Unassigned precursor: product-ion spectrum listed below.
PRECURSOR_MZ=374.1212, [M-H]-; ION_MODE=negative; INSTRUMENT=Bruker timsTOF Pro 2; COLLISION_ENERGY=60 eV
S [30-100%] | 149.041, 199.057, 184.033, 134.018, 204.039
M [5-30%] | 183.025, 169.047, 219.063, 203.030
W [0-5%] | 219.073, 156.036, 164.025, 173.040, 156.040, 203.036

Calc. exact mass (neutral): 375.1282. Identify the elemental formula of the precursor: C20H18F2NO4-. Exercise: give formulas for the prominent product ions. 204.039 C12H6F2O-, 199.057 C13H8FO-, 184.033 C12H5FO-, 149.041 C9H6FO-, 134.018 C8H3FO-. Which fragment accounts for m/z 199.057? C13H8FO-. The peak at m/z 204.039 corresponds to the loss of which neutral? C8H12NO3. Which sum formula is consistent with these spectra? C20H19F2NO4. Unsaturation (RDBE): 11. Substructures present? carboxylic acid; amide; methoxy; benzene ring; piperidine; aryl fluoride. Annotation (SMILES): C1CC(C(=O)O)CN(C(=O)c2ccc(-c3ccc(OC)cc3F)cc2F)C1.
